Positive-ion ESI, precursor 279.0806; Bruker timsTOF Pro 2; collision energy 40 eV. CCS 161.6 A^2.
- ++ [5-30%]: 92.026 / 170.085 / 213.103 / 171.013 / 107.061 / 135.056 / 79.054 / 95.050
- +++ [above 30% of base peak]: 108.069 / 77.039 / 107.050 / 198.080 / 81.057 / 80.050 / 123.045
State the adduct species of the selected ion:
[M+H]+
Based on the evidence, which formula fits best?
C13H14N2O3S
Structure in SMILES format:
COc1ccc(S(=O)(=O)Nc2cc(C)ccn2)cc1
What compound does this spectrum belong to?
4-methoxy-N-(4-methylpyridin-2-yl)benzene-1-sulfonamide
